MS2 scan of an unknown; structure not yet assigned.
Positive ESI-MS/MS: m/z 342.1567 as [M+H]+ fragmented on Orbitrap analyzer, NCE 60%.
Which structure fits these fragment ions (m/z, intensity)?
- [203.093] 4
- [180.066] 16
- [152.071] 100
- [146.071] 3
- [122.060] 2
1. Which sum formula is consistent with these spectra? C17H19N5O3
2. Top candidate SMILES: COc1cn(CC(=O)NCCc2nnc3ccccn23)c(C)cc1=O
